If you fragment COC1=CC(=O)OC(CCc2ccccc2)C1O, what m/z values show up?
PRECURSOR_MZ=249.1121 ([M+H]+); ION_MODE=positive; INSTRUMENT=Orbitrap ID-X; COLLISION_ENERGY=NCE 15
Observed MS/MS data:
m/z 91.0542:0.58 <C7H7+> | 115.0391:0.72 <C5H7O3+> | 115.0543:0.33 <C9H7+> | 117.0700:0.29 <C9H9+> | 185.0965:0.60 <C13H13O+> | 213.0915:0.42 <C14H13O2+> | 231.1021:0.59 <C14H15O3+> | 249.1125:1.00 <C14H17O4+>.
